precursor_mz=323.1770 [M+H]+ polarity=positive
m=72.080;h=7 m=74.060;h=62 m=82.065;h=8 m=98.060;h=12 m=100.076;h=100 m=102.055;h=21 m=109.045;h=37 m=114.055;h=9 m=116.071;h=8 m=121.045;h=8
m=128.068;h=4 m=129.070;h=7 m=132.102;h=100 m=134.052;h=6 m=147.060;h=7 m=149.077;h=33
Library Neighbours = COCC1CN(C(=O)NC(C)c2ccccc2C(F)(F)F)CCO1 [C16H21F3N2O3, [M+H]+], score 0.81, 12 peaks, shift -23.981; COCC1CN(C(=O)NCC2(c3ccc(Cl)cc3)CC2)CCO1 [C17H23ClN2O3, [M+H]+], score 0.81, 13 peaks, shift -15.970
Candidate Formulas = C17H23FN2O3 (+1.4 ppm), C14H24F2N2O4 (-2.1 ppm), C12H27ClN6S (-2.9 ppm), C10H26N8S2 (-7.6 ppm), C13H19FN8O (+9.7 ppm); 28 CHNOPSFCl formulas within 10 ppm
Formula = C17H23FN2O3
Precursor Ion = C17H24FN2O3+
Fragments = 149.077 C10H10F+; 132.102 C6H14NO2+; 114.055 C5H8NO2+; 109.045 C7H6F+; 102.055 C4H8NO2+; 100.076 C5H10NO+; 98.060 C5H8NO+; 74.060 C3H8NO+
Diagnostic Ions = 109.045 = fluorobenzyl; 100.076 = methylene-morpholinium
Groups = methoxy; urea; benzene ring; morpholine; aryl fluoride
Smiles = COCC1CN(C(=O)NCC2(c3ccccc3F)CC2)CCO1
Instrument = Bruker timsTOF Pro 2
Collision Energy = 40 eV
Ccs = 169.8
